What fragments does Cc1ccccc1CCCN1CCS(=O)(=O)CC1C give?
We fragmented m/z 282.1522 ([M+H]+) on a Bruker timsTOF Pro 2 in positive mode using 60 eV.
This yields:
77.039:38[C6H5+] 79.055:31[C6H7+] 91.055:4[C7H7+] 103.055:26[C8H7+] 105.070:100[C8H9+] 115.055:3[C9H7+] 117.070:6[C9H9+]
CCS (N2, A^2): 161.1
